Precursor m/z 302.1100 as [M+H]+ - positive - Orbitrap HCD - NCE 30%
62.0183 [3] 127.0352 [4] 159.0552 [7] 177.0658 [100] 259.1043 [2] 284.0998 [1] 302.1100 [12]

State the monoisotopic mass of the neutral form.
301.1027
Candidate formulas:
C16H13F2N3O (+0.2 ppm), C10H15N5O6 (+1.6 ppm), C10H23NO5S2 (+3.2 ppm); 19 CHNOPSFCl formulas within 5 ppm
What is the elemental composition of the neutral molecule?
C16H13F2N3O
Note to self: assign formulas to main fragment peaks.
159.0552 C9H7N2O+, 127.0352 C7H5F2+
Top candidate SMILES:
Cc1cccn2cc(C(=O)NCc3cc(F)cc(F)c3)nc12
Q: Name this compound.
N-[(3,5-DIFLUOROPHENYL)METHYL]-8-METHYLIMIDAZO[1,2-A]PYRIDINE-2-CARBOXAMIDE
